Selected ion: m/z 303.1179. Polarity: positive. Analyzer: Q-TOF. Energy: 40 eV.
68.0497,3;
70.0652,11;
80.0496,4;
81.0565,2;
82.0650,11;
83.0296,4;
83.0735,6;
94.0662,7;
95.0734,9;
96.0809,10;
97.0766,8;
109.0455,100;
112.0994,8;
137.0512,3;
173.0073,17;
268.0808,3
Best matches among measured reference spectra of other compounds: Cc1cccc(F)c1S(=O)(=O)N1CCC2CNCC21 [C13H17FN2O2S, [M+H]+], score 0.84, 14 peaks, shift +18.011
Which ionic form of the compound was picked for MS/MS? [M+H]+
Formula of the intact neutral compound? C13H19FN2O3S
Precursor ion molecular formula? C13H20FN2O3S+
Annotate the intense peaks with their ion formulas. 173.0073 C7H6FO2S+; 109.0455 C7H6F+; 96.0809 C6H10N+; 82.0650 C5H8N+; 70.0652 C4H8N+
Which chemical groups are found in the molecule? alcohol; primary amine; sulfonamide; benzene ring; piperidine; aryl fluoride
SMILES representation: Cc1cc(F)ccc1S(=O)(=O)N1CCC(O)(CN)CC1
